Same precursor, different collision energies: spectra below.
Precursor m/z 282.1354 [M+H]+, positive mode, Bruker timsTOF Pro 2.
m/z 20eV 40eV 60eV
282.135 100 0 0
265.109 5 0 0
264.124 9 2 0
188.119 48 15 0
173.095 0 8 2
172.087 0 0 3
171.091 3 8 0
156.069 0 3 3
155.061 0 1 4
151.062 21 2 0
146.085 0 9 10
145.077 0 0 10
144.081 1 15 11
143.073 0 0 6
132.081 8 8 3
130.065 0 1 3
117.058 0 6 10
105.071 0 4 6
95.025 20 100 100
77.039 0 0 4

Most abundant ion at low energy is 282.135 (C15H16N5O+); at high energy it is 95.025 (C4H3N2O+).
Q: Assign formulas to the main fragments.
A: 188.119 C11H14N3+, 95.025 C4H3N2O+
Q: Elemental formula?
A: C15H15N5O
Q: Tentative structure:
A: Cc1ccc(-n2cc(NC(=O)c3cc[nH]n3)cn2)c(C)c1
